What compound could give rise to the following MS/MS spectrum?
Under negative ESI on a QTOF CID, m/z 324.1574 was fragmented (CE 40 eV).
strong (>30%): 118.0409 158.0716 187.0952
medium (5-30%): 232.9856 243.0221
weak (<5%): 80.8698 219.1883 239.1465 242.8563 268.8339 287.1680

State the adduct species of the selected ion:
[M-H]-
MONOISOTOPIC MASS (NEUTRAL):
325.1651
Ion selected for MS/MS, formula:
C16H18N7O-
Assigned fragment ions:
158.0716 C9H8N3-; 118.0409 C6H4N3-
Any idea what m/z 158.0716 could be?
C9H8N3-
Proposed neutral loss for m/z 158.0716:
C7H10N4O
What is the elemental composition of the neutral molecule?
C16H19N7O
From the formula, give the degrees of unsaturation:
11
Present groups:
nitrile, urea, pyridine, piperazine, pyrazole
Please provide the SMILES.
n1cc(NC(=O)N2CCN(c3ccc(C#N)cn3)CC2)cn1CC
